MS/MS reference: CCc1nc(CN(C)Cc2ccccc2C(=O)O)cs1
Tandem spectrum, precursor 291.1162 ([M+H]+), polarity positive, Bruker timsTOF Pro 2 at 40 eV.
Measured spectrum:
30-100% | 126.038; 70.995
5-30% | 146.061; 135.045
0-5% | 148.076; 79.054
